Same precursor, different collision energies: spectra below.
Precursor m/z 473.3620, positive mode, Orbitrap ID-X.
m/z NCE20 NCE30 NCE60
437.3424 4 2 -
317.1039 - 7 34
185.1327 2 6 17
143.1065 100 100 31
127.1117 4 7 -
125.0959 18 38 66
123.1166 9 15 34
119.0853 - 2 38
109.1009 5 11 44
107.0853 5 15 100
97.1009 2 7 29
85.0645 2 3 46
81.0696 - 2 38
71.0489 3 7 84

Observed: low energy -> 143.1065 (C8H15O2+) base peak; high energy -> 107.0853 (C8H11+) base peak.
1. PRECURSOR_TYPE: [M+H-H2O]+
2. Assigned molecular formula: C30H50O5
3. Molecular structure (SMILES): CC(C)(O)C1CCC(C)(C2C(O)CC3(C)C4CC(O)C5C(C)(C)C(O)CCC56CC46CCC23C)O1
4. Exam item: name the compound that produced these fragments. Cycloastragenol
5. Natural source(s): Astragalus dissectus, Astragalus mongholicus and 19 more
